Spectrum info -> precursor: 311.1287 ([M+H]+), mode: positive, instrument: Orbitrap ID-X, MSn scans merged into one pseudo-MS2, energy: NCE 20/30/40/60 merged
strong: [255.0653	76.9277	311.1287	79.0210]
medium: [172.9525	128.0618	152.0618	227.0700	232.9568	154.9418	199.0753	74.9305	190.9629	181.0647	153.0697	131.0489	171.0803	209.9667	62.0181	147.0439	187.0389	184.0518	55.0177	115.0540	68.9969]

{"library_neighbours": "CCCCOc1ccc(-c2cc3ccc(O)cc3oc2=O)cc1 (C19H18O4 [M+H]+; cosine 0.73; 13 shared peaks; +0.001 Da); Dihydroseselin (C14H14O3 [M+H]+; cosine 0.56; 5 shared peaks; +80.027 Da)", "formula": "C19H18O4", "class": "Phenylpropanoids and polyketides > 2-arylbenzofuran flavonoids", "smiles": "CC(C)=CCc1c(O)cc(-c2cc3ccc(O)cc3o2)cc1O", "name": "Moracin C", "reported_from": "Morus alba, Morus cathayana, Morus wittiorum and 2 more"}
